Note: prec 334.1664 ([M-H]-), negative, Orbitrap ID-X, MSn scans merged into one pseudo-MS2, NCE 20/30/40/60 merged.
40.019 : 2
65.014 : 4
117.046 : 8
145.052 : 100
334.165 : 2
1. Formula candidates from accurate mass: C11H25N7O3S (-0.8 ppm), C19H29NS2 (-1.4 ppm), C16H27F2NO2S (+1.8 ppm), C19H21N5O (-2.8 ppm), C13H26ClF4N3 (-4.4 ppm); 13 CHNOPSFCl formulas within 5 ppm
2. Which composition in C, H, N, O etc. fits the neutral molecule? C19H21N5O
3. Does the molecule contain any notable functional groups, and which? amide, benzene ring, pyrazole
4. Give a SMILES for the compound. CCC(C(=O)NCCn1ccc(-c2cnccn2)n1)c1ccccc1
